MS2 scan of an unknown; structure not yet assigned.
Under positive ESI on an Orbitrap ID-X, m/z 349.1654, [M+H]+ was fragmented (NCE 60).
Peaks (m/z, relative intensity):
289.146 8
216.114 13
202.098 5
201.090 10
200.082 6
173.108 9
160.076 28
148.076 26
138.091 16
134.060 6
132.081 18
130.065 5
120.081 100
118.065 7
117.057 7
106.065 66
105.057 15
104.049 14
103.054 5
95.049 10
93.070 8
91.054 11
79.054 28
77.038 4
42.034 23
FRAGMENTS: 160.076 C10H10NO+, 120.081 C8H10N+, 106.065 C7H8N+
FORMULA: C20H20N4O2
SMILES: CN(C)c1cccc(-c2nc(C3CC(=O)N(c4ccccc4)C3)no2)c1
